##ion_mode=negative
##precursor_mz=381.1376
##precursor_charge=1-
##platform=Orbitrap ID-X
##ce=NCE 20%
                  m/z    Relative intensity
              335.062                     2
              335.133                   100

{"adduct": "[M+HCOO]-", "formula": "C16H18F2N4O2", "fragments": "335.133 C16H17F2N4O2-", "smiles": "O=C(Nc1cc(C2CCCC2)[nH]n1)c1ccc(OCC(F)F)nc1"}
